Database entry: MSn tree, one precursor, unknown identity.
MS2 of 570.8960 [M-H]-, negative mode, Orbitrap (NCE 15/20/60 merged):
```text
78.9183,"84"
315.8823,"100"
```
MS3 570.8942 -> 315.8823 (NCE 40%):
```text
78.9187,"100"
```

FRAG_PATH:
C16H7Br2F6N6O- -(C9H3F6NO)-> C7H4Br2N5-
Question: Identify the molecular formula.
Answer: C16H8Br2F6N6O
Question: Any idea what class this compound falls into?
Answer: Tetrazoles
Question: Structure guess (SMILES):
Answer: O=C(Nc1cc(C(F)(F)F)cc(C(F)(F)F)c1)Nc1c(Br)cc(Br)cc1-c1nn[nH]n1
